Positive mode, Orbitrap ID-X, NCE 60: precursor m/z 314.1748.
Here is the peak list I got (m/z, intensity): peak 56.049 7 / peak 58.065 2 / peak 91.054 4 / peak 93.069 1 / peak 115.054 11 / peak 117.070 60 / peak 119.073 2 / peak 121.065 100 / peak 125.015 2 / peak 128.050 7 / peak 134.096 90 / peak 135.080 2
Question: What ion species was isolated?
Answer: [M+H]+
Question: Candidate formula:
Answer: C19H23NO3
Question: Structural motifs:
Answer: amide; alcohol; methoxy; benzene ring
Question: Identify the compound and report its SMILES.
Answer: COc1ccc(CCC(=O)NCC(C)(O)c2ccccc2)cc1
